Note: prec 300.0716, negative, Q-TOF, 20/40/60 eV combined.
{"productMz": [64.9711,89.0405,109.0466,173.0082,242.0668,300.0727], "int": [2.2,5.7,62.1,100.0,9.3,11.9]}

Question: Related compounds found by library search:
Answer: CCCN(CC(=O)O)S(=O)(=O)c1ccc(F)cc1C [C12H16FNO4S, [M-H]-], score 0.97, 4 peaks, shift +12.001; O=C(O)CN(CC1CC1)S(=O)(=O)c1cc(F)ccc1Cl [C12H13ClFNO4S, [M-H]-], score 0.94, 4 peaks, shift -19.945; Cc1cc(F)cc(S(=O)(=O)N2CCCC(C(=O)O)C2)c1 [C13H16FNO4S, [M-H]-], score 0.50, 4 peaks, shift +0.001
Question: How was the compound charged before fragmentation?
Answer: [M-H]-
Question: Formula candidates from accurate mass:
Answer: C13H16FNO4S (+1.6 ppm), C9H15N7OS2 (+3.1 ppm), C6H11ClF3N9 (+3.6 ppm), C8H12ClN9O2 (-4.6 ppm), C11H19ClF2NO2P (-7.1 ppm); 43 CHNOPSFCl formulas within 10 ppm
Question: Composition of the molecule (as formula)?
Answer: C13H16FNO4S
Question: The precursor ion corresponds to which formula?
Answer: C13H15FNO4S-
Question: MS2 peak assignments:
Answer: 242.0668 C11H13FNO2S-, 173.0082 C7H6FO2S-, 109.0466 C7H6F-
Question: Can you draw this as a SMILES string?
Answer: Cc1ccc(F)cc1S(=O)(=O)N(CC(=O)O)CC1CC1
